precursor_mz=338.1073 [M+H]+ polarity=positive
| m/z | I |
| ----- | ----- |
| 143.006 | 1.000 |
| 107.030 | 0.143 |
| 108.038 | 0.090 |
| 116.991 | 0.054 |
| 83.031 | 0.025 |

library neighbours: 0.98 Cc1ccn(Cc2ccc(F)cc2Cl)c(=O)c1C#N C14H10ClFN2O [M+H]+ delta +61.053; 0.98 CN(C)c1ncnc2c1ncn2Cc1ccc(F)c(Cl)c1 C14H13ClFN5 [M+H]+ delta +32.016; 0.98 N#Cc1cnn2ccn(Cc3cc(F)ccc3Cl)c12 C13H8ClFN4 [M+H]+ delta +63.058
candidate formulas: C16H17ClFN3O2 (+2.0 ppm), C10H20N5O4PS (+7.9 ppm), C14H16ClF4N3 (+9.3 ppm); 74 CHNOPSFCl formulas within 10 ppm
formula: C16H17ClFN3O2
fragments: 143.006 C7H5ClF+; 108.038 C7H5F+; 107.030 C7H4F+
smiles: Cc1cc(C(=O)N2CCN(Cc3c(F)cccc3Cl)CC2)on1
instrument: Bruker timsTOF Pro 2
collision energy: 60 eV
ccs: 178.7
